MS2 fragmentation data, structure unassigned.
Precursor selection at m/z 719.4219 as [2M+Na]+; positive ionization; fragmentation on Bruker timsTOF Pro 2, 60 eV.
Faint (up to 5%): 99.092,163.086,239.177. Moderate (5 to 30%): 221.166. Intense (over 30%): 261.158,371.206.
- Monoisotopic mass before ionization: 348.2161
- Note: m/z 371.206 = C18H28N4NaO3+
- Neutral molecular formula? C18H28N4O3
- Identified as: 1-[3-(3-cyclopropyl-1,2,4-oxadiazol-5-yl)-4-methylpiperazin-1-yl]-2-(1-hydroxycyclohexyl)ethan-1-one
- Structure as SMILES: CN1CCN(C(=O)CC2(O)CCCCC2)CC1c1nc(C2CC2)no1
